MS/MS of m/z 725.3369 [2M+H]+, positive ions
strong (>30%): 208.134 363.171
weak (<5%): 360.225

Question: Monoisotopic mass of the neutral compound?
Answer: 362.1642
Question: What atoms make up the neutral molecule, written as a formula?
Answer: C19H23FN2O4
Question: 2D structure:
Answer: O=C(O)c1ccc(F)c(NC(=O)C2CCCCC2C(=O)N2CCCC2)c1
Question: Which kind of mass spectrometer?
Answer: Bruker timsTOF Pro 2
Question: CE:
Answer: 20 eV
Question: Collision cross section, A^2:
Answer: 263.4
